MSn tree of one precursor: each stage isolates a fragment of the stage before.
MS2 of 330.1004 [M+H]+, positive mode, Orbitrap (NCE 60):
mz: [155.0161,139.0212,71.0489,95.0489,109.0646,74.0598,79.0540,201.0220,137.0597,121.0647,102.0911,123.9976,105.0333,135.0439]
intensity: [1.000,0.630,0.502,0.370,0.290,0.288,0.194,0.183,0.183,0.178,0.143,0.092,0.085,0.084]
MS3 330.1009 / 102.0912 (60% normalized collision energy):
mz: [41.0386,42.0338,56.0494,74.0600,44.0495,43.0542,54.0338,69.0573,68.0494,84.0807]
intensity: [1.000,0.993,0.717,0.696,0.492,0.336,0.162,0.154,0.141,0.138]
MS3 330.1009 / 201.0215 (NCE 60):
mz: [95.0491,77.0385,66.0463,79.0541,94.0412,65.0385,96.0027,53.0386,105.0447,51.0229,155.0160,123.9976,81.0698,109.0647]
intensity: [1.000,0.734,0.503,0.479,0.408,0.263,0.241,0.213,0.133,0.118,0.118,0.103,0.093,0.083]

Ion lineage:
C14H20NO6S+, minus C9H8O5S gives C5H12NO+
C14H20NO6S+, minus C6H11NO2 gives C8H9O4S+
- What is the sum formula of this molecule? C14H19NO6S
- Output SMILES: COc1ccc(S(=O)(=O)N(C)C2CCOC2)c(CC(=O)O)c1
